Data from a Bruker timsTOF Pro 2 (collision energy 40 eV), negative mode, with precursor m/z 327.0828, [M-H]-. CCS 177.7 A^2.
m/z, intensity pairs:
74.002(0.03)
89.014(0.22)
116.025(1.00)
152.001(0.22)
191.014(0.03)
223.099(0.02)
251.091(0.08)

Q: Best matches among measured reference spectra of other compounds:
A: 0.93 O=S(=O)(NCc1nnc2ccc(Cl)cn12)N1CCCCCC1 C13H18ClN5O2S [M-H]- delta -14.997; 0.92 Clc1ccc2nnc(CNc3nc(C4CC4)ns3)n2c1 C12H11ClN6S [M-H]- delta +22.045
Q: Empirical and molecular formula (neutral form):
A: C14H15ClF2N4O
Q: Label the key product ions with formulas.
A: 152.001 C6H3ClN3-; 116.025 C6H2N3-
Q: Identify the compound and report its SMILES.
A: O=C(NCc1nnc2ccc(Cl)cn12)C1(C(F)F)CCCC1
